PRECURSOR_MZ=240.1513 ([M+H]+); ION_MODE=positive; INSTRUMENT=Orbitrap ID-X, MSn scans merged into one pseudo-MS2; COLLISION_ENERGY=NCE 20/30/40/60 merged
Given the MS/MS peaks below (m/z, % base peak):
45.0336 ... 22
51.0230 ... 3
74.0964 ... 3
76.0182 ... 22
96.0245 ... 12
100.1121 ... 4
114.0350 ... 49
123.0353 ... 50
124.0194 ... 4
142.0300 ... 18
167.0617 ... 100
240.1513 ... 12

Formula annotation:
C12H18FN3O
Proposed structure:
CCN(CC)CCNC(=O)c1ccc(F)cn1
So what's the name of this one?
Melanin probe-1
